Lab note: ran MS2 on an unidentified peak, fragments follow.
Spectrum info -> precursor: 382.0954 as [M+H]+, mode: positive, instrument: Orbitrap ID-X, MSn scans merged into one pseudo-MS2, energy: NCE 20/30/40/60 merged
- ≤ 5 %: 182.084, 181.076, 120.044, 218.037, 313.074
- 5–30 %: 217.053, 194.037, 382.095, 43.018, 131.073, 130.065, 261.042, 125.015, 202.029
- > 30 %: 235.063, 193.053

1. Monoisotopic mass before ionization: 381.0880
2. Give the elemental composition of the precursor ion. C20H17ClN3O3+
3. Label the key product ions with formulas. 261.042 C13H10ClN2O2+, 235.063 C12H12ClN2O+, 217.053 C12H10ClN2+, 194.037 C10H9ClNO+, 193.053 C10H10ClN2+, 131.073 C9H9N+, 130.065 C9H8N+, 43.018 C2H3O+
4. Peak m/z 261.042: C13H10ClN2O2+
5. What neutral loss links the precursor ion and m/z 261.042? C7H7NO
6. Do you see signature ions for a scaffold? 125.015 = chlorobenzyl
7. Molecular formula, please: C20H16ClN3O3
8. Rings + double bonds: 14
9. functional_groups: imide; ketone; aniline nitrogen; benzene ring; aryl chloride
10. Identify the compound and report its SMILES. C(C)(=O)C1=NN(c2cccc(Cl)c2C)C2C(=O)N(c3ccccc3)C(=O)C12
